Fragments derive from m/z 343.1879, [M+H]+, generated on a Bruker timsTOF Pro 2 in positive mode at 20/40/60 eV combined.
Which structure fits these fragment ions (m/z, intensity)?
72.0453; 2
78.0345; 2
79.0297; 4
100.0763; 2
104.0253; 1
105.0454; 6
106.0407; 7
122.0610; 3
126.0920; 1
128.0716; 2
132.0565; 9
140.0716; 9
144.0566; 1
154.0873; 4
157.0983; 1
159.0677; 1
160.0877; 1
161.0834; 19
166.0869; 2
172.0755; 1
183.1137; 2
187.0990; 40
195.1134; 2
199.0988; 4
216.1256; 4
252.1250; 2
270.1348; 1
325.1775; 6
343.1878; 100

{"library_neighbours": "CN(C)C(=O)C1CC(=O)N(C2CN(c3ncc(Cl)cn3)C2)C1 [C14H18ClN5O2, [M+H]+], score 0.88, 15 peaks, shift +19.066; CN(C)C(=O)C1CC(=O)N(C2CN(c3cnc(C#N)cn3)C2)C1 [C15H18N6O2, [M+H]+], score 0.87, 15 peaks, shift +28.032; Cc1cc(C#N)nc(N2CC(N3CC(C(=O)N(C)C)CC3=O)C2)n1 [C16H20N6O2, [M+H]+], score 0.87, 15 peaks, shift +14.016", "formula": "C17H22N6O2", "fragments": "187.0990 C10H11N4+, 161.0834 C8H9N4+, 140.0716 C7H10NO2+", "smiles": "CCc1nc(C#N)cc(N2CC(N3CC(C(=O)N(C)C)CC3=O)C2)n1"}
